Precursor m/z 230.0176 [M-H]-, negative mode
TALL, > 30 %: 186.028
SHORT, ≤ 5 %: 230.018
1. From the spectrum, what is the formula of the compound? C8H4F3N3O2
2. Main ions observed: 186.028 C7H3F3N3-
3. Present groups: carboxylic acid, pyrazole, pyrimidine, trifluoromethyl
4. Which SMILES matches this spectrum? O=C(O)c1cc2nccc(C(F)(F)F)n2n1
5. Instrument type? Orbitrap ID-X
6. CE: NCE 15
